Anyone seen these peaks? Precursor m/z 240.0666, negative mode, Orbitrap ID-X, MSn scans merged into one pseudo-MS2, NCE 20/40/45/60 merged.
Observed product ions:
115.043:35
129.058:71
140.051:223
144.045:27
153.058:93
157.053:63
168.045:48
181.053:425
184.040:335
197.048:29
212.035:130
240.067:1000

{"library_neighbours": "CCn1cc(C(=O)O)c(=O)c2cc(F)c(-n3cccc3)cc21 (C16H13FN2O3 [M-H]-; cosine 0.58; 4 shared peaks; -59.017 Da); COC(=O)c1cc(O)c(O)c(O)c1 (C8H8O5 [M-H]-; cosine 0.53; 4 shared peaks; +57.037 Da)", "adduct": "[M-H]-", "formula": "C14H11NO3", "class": "Organoheterocyclic compounds / Indoles and derivatives", "np_class": "Alkaloids / Tryptophan alkaloids", "smiles": "COC(=O)c1cc(O)c2[nH]c3ccccc3c2c1", "name": "Clausine E", "main_genus": "Clausena"}
